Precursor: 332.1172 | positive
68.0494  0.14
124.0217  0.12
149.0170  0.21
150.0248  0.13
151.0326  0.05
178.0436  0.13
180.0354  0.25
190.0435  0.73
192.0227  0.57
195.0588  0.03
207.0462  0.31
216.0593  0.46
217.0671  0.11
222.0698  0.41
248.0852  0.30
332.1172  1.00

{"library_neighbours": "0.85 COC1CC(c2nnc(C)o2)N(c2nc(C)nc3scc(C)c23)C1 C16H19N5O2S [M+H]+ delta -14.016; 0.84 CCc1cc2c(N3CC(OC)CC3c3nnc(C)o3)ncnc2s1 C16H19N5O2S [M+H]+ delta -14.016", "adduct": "[M+H]+", "neutral_mass": "331.1103", "formula": "C15H17N5O2S", "fragments": "248.0852 C12H14N3OS+, 222.0698 C10H12N3OS+, 216.0593 C11H10N3S+, 190.0435 C9H8N3S+, 149.0170 C7H5N2S+", "smiles": "COC1CC(c2nnc(C)o2)N(c2ncnc3sc(C)cc23)C1", "instrument": "Orbitrap ID-X", "collision_energy": "stepped or merged NCE 20/45/60"}
